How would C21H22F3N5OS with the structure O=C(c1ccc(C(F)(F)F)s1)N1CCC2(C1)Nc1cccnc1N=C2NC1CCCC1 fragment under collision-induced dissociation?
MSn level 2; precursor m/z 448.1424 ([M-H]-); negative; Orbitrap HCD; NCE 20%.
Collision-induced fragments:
150.9826 | 35
208.0039 | 58 <C10H4F2NS->
239.1282 | 36
448.1410 | 100 <C21H21F3N5OS->
